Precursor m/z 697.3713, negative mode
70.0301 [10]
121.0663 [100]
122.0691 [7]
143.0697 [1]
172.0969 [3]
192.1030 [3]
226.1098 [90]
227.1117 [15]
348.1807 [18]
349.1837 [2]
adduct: [2M-H]-
neutral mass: 349.1889
formula: C19H27NO5
precursor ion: C38H53N2O10-
fragments: 348.1807 C19H26NO5-, 226.1098 C11H16NO4-, 172.0969 C8H14NO3-, 121.0663 C8H9O-, 70.0301 C3H4NO-
name: 3-[3-(2,5-dimethylphenoxy)propanamido]-2-(oxan-4-yl)propanoic acid
smiles: Cc1ccc(C)c(OCCC(=O)NCC(C(=O)O)C2CCOCC2)c1
instrument: Bruker timsTOF Pro 2
collision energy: 60 eV
ccs: 262.3
